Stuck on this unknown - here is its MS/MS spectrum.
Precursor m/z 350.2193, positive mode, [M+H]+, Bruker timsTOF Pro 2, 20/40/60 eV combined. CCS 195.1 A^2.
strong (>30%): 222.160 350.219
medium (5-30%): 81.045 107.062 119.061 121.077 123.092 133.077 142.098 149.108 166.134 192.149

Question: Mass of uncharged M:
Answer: 349.2114
Question: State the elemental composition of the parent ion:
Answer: C17H28N5O3+
Question: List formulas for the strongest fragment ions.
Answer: 222.160 C12H20N3O+; 166.134 C9H16N3+; 149.108 C9H13N2+; 133.077 C8H9N2+; 123.092 C7H11N2+; 121.077 C7H9N2+; 107.062 C6H7N2+; 81.045 C4H5N2+
Question: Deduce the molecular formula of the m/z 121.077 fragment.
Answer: C7H9N2+
Question: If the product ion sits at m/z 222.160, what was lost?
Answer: C5H8N2O2
Question: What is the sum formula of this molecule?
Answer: C17H27N5O3
Question: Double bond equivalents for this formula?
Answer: 7
Question: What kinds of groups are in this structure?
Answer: amide, lactam, alcohol, tertiary amine, piperazine, pyrrolidine, pyrazole
Question: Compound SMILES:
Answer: CC(C)n1cc(C2CN(CC(=O)N3CCNC(=O)C3)CC2CO)cn1
